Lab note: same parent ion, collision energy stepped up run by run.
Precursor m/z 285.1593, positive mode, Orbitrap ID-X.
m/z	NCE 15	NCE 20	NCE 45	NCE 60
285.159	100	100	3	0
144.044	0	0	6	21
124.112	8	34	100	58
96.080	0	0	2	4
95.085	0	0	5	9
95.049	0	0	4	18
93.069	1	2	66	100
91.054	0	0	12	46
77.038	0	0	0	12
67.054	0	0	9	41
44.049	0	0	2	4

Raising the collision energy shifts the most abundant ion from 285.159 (C17H21N2O2+) to 93.069 (C7H9+).
Adduct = [M+H]+
Formula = C17H20N2O2
Class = Indoles and derivatives / Indolecarboxylic acids and derivatives
Name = tropisetron
Smiles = CN1C2CCC1CC(OC(=O)c1c[nH]c3ccccc13)C2
